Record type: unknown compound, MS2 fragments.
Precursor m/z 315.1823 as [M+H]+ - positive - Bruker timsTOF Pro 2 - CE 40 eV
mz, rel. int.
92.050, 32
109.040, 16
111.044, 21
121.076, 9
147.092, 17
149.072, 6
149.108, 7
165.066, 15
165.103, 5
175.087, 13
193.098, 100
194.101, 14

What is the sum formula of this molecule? C17H22N4O2. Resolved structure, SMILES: C1CCC(C(=O)N(C)Cc2cccnc2)C(c2nccn2C)O1. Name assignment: (2R,3R)-N-methyl-2-(1-methyl-1H-imidazol-2-yl)-N-[(pyridin-3-yl)methyl]oxane-3-carboxamide.
